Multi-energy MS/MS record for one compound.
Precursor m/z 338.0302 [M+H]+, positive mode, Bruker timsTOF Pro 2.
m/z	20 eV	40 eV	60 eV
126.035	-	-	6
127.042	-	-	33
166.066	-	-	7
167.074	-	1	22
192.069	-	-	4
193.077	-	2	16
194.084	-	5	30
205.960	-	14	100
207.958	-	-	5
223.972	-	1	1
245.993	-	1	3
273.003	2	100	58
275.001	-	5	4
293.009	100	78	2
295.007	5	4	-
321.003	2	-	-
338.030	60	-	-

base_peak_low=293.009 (C13H11BrFN2+); base_peak_high=205.960 (C9H5BrN+)
Q: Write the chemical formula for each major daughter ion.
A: 293.009 C13H11BrFN2+, 273.003 C13H10BrN2+, 205.960 C9H5BrN+, 194.084 C13H10N2+
Q: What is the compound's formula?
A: C14H13BrFN3O
Q: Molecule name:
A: (2S,4R)-1-(8-bromoquinolin-2-yl)-4-fluoropyrrolidine-2-carboxamide
Q: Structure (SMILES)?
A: NC(=O)C1CC(F)CN1c1ccc2cccc(Br)c2n1
